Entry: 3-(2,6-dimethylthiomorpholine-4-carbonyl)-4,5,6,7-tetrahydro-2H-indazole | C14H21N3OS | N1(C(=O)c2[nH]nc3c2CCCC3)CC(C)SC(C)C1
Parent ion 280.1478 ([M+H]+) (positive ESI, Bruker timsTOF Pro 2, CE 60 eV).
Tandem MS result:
67.0548 (67), 77.0388 (189), 79.0179 (24, C5H3O+), 79.0291 (22, C4H3N2+), 80.0497 (72, C5H6N+), 81.0571 (32, C5H7N+), 91.0550 (75), 94.0659 (119), 104.0498 (28, C7H6N+), 121.0405 (164, C6H5N2O+), 121.0769 (23, C7H9N2+), 149.0718 (999, C8H9N2O+)
